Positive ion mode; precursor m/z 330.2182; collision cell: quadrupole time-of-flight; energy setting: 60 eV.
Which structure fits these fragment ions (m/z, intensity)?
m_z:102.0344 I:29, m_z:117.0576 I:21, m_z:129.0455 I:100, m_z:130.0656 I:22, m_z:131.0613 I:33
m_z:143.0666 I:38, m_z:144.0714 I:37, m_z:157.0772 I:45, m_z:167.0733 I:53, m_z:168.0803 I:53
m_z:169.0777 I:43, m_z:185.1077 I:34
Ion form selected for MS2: [M+H]+. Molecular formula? C19H27N3O2. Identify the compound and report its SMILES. N(CC1(OC)CCOCC1)C1CCCN(c2ccccc2C#N)C1.
